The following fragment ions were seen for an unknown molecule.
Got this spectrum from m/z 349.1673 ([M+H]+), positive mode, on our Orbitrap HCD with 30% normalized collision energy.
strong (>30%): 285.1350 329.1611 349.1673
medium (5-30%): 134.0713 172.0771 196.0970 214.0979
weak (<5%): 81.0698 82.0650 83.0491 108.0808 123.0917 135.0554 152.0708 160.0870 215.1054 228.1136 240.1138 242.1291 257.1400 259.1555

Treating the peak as [M+H]+ leaves a neutral of 349.1673 - 1.0073 = 348.1600 Da.
Mass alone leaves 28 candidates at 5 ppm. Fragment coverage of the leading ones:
C17H21FN4O3 +0.7 ppm, 100%
C10H21FN10OS -1.2 ppm, 100%
C14H22F2N4O4 -2.6 ppm, 85%
C11H22FN8O2P +3.7 ppm, 93%
Parsimony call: C17H21FN4O3 (+0.7 ppm, RDBE 9) beats C10H21FN10OS, which covers the fragments equally but needs more heteroatom kinds.
Formulas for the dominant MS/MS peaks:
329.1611 C17H21N4O3+, loss of hydrogen fluoride (FH)
285.1350 C15H17N4O2+, loss of C2H5FO
214.0979 C12H12N3O+, loss of C5H10FNO2
172.0771 C8H11FNO2+, loss of C9H11N3O
134.0713 C7H8N3+, loss of C10H14FNO3
Fragments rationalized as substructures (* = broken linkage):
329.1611 *CCOC(=O)N1CCC(Cc2nc(-c3cccc(C)n3)no2)CC1
285.1350 *C(=O)N1CCC(Cc2nc(-c3cccc(C)n3)no2)CC1
172.0771 *C1CCN(C(=O)OCCF)CC1
These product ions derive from Cc1cccc(-c2noc(CC3CCN(C(=O)OCCF)CC3)n2)n1, molecular formula C17H21FN4O3.
